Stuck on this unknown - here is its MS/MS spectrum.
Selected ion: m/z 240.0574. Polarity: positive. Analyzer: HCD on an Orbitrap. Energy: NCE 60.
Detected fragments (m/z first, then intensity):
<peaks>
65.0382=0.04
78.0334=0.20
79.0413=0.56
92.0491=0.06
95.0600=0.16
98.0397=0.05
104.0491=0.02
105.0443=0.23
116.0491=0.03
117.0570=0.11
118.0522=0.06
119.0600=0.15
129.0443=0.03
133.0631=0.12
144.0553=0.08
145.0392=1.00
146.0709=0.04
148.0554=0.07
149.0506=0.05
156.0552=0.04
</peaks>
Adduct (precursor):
[M+H]+
Composition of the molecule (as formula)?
C10H7F2N3O2
Predicted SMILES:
O=C(O)c1cnn(-c2ccncc2)c1C(F)F
